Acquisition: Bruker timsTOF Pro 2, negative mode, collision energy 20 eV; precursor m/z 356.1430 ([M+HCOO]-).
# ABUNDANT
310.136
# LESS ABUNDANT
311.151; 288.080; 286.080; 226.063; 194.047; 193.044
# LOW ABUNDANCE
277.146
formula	C15H19F2N3O2
name	N-{[4-(2,2-difluoroethoxy)pyridin-2-yl]methyl}-4-methylidenepiperidine-1-carboxamide
smiles	C=C1CCN(C(=O)NCc2cc(OCC(F)F)ccn2)CC1
